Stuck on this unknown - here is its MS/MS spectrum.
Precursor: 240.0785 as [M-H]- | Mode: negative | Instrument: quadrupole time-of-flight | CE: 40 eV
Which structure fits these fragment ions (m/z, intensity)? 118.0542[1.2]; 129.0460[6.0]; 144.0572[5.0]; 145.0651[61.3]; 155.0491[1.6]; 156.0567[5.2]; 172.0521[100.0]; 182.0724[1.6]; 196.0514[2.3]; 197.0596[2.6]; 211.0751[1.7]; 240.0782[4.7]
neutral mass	241.0851
precursor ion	C13H10N3O2-
fragments	172.0521 C9H6N3O-; 156.0567 C9H6N3-; 129.0460 C8H5N2-
formula	C13H11N3O2
smiles	Cc1nc2cc(NC(=O)c3ccco3)ccc2[nH]1
